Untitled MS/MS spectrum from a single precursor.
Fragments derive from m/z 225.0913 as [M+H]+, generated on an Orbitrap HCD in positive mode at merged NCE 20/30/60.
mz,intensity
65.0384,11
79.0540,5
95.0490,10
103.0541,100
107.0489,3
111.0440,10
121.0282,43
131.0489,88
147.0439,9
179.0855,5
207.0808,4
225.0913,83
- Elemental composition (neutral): C15H12O2
- What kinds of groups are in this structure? ketone; phenol; benzene ring
- Assigned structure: c1cc(C(=O)C=Cc2ccccc2)ccc1O
- Compound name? 4'-Hydroxychalcone
